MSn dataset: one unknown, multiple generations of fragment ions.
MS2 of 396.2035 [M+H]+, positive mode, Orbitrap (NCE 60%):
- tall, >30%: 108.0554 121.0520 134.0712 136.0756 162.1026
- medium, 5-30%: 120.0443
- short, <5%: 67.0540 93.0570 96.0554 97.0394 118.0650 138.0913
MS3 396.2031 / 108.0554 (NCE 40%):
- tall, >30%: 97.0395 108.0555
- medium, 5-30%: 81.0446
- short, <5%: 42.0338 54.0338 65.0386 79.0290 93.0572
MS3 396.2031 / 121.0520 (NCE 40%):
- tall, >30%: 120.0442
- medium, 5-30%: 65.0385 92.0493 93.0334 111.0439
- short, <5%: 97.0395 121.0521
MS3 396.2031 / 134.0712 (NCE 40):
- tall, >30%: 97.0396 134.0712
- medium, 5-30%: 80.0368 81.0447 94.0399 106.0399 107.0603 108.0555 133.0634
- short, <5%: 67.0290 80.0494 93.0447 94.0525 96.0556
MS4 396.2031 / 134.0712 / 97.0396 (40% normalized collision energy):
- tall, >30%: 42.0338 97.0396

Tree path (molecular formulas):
C21H26N5O3+, minus C16H20N2O3 gives C5H6N3+
C21H26N5O3+, minus C14H19N4O2 gives C7H7NO+
C21H26N5O3+, minus C14H18N2O3 gives C7H8N3+
Question: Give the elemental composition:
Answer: C21H25N5O3
Question: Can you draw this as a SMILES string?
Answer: COc1ccccc1N1CC(C(=O)NC2CCCN(c3ncccn3)C2)CC1=O
